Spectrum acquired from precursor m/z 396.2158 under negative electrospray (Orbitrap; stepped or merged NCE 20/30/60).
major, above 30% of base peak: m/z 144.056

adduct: [M-H]-
neutral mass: 397.2226
formula: C20H27N7O2
groups: amide, tertiary amine, urea, pyridine, piperazine, pyrrolidine, imidazole
smiles: O=C(CN1CCN(C(=O)NCc2cccnc2-n2ccnc2)CC1)N1CCCC1
